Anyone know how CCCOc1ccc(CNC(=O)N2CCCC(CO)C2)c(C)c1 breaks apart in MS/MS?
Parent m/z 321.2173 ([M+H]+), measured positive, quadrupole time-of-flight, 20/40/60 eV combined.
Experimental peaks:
major, > 30 %:
121.066 [C8H9O+]	142.087 [C7H12NO2+]	163.113 [C11H15O+]
moderate, 5–30 %:
77.039 [C6H5+]	88.040	91.055 [C7H7+]	98.097 [C6H12N+]	171.114 [C8H15N2O2+]
minor, ≤ 5 %:
79.055 [C6H7+]	81.070 [C6H9+]	105.071 [C8H9+]	116.108 [C6H14NO+]	135.081 [C9H11O+]
Collision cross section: 184.9
